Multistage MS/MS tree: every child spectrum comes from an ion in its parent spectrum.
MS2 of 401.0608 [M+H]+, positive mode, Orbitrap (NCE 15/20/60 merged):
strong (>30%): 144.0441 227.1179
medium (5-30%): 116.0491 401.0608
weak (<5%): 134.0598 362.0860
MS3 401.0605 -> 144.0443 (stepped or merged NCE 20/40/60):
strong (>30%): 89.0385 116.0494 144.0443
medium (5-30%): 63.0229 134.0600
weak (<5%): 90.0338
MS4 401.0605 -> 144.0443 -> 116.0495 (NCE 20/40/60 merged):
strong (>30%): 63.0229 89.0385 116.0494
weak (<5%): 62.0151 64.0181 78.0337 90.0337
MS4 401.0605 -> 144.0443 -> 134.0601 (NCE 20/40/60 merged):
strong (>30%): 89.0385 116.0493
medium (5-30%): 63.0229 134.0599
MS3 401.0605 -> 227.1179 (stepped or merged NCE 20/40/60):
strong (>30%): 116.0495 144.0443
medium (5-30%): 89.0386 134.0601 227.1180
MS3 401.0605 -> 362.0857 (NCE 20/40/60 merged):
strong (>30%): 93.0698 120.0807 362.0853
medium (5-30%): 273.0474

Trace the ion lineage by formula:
C18H18BrN4O2+ -(C9H12BrN3O)-> C9H6NO+ -(CO)-> C8H6N+
C18H18BrN4O2+ -(C4H3BrN2O)-> C14H15N2O+
- What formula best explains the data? C18H17BrN4O2
- What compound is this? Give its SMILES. O=C(c1cc2ccccn2c1)N1CCCC(Oc2ncc(Br)cn2)C1
